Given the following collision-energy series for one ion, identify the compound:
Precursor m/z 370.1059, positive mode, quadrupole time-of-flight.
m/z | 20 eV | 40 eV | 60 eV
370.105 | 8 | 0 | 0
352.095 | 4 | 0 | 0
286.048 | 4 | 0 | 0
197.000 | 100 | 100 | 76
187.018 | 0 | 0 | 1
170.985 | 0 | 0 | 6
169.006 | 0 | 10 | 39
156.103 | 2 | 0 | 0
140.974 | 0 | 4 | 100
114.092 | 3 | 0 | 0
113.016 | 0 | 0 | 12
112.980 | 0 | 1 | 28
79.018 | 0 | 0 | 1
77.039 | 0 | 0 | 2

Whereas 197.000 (C9H6ClO3+) is the most intense fragment under gentle conditions, 140.974 (C6H2ClO2+) prevails under harsh ones.
{"adduct": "[M+H]+", "fragments": "197.000 C9H6ClO3+; 169.006 C8H6ClO2+; 140.974 C6H2ClO2+; 113.016 C6H6Cl+; 112.980 C5H2ClO+", "formula": "C17H20ClNO6", "smiles": "O=C(O)CCN(C(=O)c1cc(Cl)c2c(c1)OCCO2)C1CCOCC1", "name": "3-[1-(8-chloro-2,3-dihydro-1,4-benzodioxin-6-yl)-N-(oxan-4-yl)formamido]propanoic acid"}
